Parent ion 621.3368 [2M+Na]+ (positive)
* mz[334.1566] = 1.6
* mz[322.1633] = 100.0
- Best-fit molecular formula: C15H25NO5
- Fragment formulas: 322.1633 C15H25NNaO5+
- MS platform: Bruker timsTOF Pro 2
- Energy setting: 20/40/60 eV combined
- CCS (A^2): 235.3
